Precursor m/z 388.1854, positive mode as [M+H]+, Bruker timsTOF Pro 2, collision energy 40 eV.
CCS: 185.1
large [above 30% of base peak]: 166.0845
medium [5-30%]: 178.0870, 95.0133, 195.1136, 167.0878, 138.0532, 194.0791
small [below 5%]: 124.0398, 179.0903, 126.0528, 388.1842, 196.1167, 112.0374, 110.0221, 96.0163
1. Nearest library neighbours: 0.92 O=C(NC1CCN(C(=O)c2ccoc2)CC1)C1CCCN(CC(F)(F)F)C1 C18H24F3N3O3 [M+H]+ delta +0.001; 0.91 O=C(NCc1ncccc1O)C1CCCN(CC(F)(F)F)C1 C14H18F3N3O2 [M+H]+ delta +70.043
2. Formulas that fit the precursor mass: C21H26FN3OS (+0.2 ppm), C14H26N7O4P (-0.7 ppm), C18H24F3N3O3 (+3.0 ppm), C15H29Cl2F2N5 (+3.4 ppm), C17H35Cl2NO2S (+4.0 ppm); 81 CHNOPSFCl formulas within 10 ppm
3. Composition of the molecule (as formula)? C18H24F3N3O3
4. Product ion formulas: 194.0791 C8H11F3NO+; 166.0845 C7H11F3N+; 138.0532 C5H7F3N+; 124.0398 C6H6NO2+; 95.0133 C5H3O2+
5. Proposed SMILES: O=C(NC1CCN(C(=O)c2ccco2)CC1)C1CCCN(CC(F)(F)F)C1
